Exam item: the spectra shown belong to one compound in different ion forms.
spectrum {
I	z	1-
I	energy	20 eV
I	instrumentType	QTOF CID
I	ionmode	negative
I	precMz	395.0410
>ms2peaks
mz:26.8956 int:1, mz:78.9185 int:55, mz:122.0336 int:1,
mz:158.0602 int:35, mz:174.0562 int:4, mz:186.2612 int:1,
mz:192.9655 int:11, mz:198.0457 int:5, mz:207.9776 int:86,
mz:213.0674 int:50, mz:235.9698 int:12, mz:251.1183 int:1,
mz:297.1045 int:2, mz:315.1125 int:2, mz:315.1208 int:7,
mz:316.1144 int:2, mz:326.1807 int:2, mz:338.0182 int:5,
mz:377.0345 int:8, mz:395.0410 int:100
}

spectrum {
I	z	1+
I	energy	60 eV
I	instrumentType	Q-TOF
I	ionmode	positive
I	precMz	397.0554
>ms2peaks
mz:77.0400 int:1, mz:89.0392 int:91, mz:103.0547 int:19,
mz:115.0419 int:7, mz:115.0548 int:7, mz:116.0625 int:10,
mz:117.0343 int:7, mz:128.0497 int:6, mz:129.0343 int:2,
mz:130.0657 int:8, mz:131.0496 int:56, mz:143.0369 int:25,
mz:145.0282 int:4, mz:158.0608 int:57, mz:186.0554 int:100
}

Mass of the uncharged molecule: 396.0483 from 395.0410 as [M-H]-; 396.0481 from 397.0554 as [M+H]+.
{"formula": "C20H17BrN2O2", "fragments": "from the [M+H]+ precursor, 186.0554 C11H8NO2+; 158.0608 C10H8NO+; 143.0369 C9H5NO+; 103.0547 C8H7+; 89.0392 C7H5+", "smiles": "Cn1cc(C(=O)NC2CC2c2ccccc2Br)c2ccccc2c1=O"}
